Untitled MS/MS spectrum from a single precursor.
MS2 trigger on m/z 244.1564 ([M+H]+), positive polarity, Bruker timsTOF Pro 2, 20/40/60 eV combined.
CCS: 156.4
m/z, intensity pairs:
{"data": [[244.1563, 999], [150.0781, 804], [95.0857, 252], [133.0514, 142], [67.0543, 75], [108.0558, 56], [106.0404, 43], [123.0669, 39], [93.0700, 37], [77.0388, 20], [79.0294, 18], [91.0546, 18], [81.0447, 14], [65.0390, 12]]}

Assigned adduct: [M+H]+. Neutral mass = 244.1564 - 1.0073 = 243.1491 Da.
Mass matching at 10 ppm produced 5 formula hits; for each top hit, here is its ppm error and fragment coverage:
C10H18FN5O -1.7 ppm, 35%
C13H17N5 +3.0 ppm, 100%
C12H22ClN3 -4.5 ppm, 25%
C12H21NO4 +8.5 ppm, 25%
With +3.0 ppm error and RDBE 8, C13H17N5 fits the fragments better than the alternatives.
Peak-by-peak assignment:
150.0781 C6H8N5+, loss of C7H10
133.0514 C6H5N4+, loss of C7H13N
95.0857 C7H11+, loss of C6H7N5
93.0700 C7H9+, loss of C6H9N5
67.0543 C5H7+, loss of C8H11N5
Substructure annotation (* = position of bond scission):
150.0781 *Nc1ncnc2c1ncn2C
133.0514 *c1ncnc2c1ncn2C
95.0857 *C1CC2CCC1C2
93.0700 *C1CC2CCC1C2
Taken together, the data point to Cn1cnc2c(NC3CC4CCC3C4)ncnc21 (C13H17N5).
